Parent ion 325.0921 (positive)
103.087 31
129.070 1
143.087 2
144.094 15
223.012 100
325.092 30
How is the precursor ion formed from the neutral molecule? [M+H]+
Neutral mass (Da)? 324.0837
Which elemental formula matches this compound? C15H21BrN2O
From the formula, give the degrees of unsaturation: 6
Which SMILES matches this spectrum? CN(C)CC(=O)NC1CCCCc2cc(Br)ccc21
Instrument: Bruker timsTOF Pro 2
Collision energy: 20 eV
CCS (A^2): 239.2
